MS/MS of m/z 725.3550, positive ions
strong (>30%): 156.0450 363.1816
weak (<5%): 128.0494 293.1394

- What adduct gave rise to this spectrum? [2M+H]+
- Which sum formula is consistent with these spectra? C21H22N4O2
- Structure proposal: CC(C)c1nnc(C23CCC2CCN3C(=O)c2cncc3ccccc23)o1
- Which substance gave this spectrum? rac-4-[(1R,5R)-1-[5-(propan-2-yl)-1,3,4-oxadiazol-2-yl]-2-azabicyclo[3.2.0]heptane-2-carbonyl]isoquinoline
- Which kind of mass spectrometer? Bruker timsTOF Pro 2
- CE: 20/40/60 eV combined
- CCS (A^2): 266.4
